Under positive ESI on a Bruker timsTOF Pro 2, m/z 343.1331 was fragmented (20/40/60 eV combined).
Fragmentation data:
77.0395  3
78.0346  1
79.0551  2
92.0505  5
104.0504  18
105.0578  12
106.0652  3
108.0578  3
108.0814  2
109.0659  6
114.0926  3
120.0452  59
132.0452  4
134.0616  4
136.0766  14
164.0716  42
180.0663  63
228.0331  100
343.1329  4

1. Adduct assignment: [M+H]+
2. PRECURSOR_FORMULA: C15H23N2O5S+
3. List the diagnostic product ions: 77.0395 = phenyl
4. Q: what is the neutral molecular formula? C15H22N2O5S
5. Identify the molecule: methyl 2-({4-[(2,6-dimethylmorpholin-4-yl)sulfonyl]phenyl}amino)acetate
6. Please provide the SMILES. COC(=O)CNc1ccc(S(=O)(=O)N2CC(C)OC(C)C2)cc1
